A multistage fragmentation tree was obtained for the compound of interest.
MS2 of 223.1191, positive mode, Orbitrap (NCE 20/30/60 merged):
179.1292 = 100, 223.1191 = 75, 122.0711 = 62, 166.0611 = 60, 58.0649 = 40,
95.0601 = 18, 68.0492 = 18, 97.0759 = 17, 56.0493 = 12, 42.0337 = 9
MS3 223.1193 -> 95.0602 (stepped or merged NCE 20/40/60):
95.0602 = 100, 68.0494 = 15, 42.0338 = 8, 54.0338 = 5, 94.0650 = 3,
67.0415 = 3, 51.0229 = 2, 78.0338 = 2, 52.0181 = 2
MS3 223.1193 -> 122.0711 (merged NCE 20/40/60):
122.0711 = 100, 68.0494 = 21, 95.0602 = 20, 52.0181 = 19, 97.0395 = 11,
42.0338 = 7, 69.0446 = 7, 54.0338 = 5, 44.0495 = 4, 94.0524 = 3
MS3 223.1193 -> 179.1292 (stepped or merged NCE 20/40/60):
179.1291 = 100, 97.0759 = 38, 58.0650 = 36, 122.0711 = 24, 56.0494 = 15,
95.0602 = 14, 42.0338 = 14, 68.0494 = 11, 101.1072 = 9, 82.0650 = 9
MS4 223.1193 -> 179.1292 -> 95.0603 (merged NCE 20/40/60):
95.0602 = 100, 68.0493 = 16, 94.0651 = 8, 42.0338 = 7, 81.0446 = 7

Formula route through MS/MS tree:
C10H15N4O2+ -(C4H7NO2)-> C6H8N3+
C10H15N4O2+ -(CO2)-> C9H15N4+
{"adduct": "[M+H]+", "formula": "C10H14N4O2", "smiles": "n1cc(N2CCN(C)CC2)ncc1C(=O)O"}
